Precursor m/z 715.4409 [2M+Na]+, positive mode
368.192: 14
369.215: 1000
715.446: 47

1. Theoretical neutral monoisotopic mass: 346.2256
2. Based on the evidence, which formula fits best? C20H30N2O3
3. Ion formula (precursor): C40H60N4NaO6+
4. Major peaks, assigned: 369.215 C20H30N2NaO3+
5. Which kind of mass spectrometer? Bruker timsTOF Pro 2
6. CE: stepped 20/40/60 eV
7. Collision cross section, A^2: 270.7
